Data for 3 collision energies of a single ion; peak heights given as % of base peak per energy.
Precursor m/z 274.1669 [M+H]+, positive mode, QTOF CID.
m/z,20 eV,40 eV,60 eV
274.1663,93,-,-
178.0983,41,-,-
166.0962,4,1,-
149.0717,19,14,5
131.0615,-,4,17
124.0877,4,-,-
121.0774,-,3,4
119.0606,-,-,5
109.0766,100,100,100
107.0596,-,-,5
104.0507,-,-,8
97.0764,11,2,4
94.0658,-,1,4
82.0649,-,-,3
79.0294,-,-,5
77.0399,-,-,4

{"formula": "C14H19N5O", "smiles": "Cc1c(CNC(=O)c2cncnc2C(C)C)cnn1C", "name": "N-[(1,5-dimethyl-1H-pyrazol-4-yl)methyl]-4-(propan-2-yl)pyrimidine-5-carboxamide"}
